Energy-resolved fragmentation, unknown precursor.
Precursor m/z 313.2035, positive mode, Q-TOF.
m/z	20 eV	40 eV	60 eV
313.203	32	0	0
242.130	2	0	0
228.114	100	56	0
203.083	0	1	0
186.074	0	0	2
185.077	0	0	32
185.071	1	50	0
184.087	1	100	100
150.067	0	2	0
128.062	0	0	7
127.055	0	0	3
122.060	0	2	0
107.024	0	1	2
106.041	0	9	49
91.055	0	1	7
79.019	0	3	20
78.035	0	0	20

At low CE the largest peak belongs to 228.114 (C13H14N3O+); by high CE, 184.087 (C11H10N3+) is largest.
{"adduct": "[M+H]+", "fragments": "228.114 C13H14N3O+; 185.071 C11H9N2O+; 184.087 C11H10N3+; 106.041 C5H4N3+; 79.019 C5H3O+; 78.035 C5H4N+", "formula": "C18H24N4O", "smiles": "CN1CCN(C(=O)c2cc(Cc3ccccc3)n[nH]2)C(C)(C)C1"}
